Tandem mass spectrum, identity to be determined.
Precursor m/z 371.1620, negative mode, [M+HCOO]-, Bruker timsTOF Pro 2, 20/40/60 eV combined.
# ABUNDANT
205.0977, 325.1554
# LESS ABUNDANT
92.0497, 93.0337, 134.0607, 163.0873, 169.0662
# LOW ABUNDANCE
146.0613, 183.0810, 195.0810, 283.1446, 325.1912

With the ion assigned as [M+HCOO]-, the free molecule has mass 371.1620 - 44.9982 = 326.1638.
Formula: C19H22N2O3, +2.3 ppm, RDBE 10 (one of 39 candidates at 10 ppm).
Fragment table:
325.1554 C19H21N2O3-, loss of formic acid from the adduct (CH2O2)
205.0977 C11H13N2O2-, loss of C9H10O3
195.0810 C14H11O-, loss of C6H12N2O4
169.0662 C12H9O-, loss of C8H14N2O4
146.0613 C9H8NO-, loss of C11H15NO4
134.0607 C8H8NO-, loss of C12H15NO4
93.0337 C6H5O-, loss of C14H18N2O4
Which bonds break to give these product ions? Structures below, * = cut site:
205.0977 *NCCC(=O)NC(C)c1ccccc1O*
195.0810 *C(C)c1ccccc1Oc1ccccc1
169.0662 *c1ccccc1Oc1ccccc1
146.0613 *C(=O)NC(C)c1ccccc1*
Note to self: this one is CC(=O)NCCC(=O)NC(C)c1ccccc1Oc1ccccc1, C19H22N2O3.
